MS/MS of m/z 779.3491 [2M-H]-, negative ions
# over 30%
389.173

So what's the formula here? C19H21F3N6
Instrument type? Bruker timsTOF Pro 2
Which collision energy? 20 eV
CCS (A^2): 273.4
